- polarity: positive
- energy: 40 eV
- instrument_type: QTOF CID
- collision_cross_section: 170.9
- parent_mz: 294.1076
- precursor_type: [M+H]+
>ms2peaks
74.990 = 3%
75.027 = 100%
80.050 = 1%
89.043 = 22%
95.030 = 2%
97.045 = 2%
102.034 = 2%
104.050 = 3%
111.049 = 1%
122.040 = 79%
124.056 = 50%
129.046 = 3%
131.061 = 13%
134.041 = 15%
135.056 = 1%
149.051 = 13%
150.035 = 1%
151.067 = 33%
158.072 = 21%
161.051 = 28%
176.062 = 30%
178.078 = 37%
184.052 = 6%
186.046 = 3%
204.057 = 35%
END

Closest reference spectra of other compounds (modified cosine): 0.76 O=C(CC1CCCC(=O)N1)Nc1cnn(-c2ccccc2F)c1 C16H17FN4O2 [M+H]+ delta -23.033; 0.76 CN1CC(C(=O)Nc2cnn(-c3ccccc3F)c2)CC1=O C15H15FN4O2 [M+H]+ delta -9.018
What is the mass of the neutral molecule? 293.0998
Based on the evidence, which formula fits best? C14H16FN3OS
Fragmentation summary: 204.057 C10H7FN3O+; 178.078 C9H9FN3+; 176.062 C9H7FN3+; 161.051 C9H6FN2+; 75.027 C3H7S+
Identify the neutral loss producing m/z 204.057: C4H10S
Structure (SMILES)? CSC(C)CC(=O)Nc1cnn(-c2ccccc2F)c1
